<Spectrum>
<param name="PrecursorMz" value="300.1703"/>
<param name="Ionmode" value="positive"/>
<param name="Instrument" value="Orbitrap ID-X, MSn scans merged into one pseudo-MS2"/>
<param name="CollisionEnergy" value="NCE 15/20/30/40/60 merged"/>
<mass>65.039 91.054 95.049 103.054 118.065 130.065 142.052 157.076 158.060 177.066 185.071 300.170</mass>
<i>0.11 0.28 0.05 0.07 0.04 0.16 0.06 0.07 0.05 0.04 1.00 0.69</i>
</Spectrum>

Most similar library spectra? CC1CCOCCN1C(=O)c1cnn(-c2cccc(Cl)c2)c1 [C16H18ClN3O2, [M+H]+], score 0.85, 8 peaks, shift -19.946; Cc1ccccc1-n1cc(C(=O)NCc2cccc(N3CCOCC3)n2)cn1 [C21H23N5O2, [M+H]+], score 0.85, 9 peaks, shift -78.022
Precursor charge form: [M+H]+
Possible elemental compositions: C17H21N3O2 (-1.2 ppm), C8H23FN7O2P (-1.6 ppm), C12H22ClN7 (+1.7 ppm), C12H24F3N3S (-4.3 ppm); 11 CHNOPSFCl formulas within 5 ppm
Formula: C17H21N3O2
Formula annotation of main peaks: 185.071 C11H9N2O+; 177.066 C9H9N2O2+; 157.076 C10H9N2+; 142.052 C9H6N2+; 95.049 C6H7O+; 91.054 C7H7+; 65.039 C5H5+
Output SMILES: Cc1ccccc1-n1cc(C(=O)NCC2CCCOC2)cn1
